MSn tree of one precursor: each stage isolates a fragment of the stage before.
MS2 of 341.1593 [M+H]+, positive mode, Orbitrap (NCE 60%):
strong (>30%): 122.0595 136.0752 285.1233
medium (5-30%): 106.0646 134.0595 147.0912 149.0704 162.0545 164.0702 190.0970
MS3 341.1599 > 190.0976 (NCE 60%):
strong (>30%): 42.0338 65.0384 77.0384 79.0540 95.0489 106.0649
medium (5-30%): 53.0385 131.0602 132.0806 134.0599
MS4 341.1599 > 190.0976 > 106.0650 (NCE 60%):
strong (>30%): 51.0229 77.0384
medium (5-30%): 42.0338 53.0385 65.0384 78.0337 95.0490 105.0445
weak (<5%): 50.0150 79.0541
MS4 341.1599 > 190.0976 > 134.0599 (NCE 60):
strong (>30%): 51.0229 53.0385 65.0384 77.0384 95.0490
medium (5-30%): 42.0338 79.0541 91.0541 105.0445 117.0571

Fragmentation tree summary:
C18H21N4O3+ -(C8H9NO2)-> C10H12N3O+ -(C3H4N2O)-> C7H8N+
C18H21N4O3+ -(C8H9NO2)-> C10H12N3O+ -(C2H4N2)-> C8H8NO+
Q: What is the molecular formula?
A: C18H20N4O3
Q: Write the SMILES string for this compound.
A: COc1ccc(NC(=O)Cn2c(C)cc(-c3nnc(C)o3)c2C)cc1
